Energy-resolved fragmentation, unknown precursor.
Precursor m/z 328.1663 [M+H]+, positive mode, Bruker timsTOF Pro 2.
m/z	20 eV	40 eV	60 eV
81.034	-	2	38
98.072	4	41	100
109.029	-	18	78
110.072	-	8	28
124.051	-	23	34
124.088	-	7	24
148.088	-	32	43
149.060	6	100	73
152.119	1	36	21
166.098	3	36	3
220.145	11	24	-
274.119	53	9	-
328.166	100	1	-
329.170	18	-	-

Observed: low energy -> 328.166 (C18H22N3O3+) base peak; high energy -> 98.072 (C4H8N3+) base peak.
fragments	274.119 C14H16N3O3+; 220.145 C12H18N3O+; 166.098 C8H12N3O+; 152.119 C8H14N3+; 149.060 C9H9O2+; 148.088 C8H10N3+; 124.088 C6H10N3+; 124.051 C5H6N3O+
formula	C18H21N3O3
smiles	Cc1cnn(CC2CC2)c1NC(=O)C1Oc2ccccc2OC1C
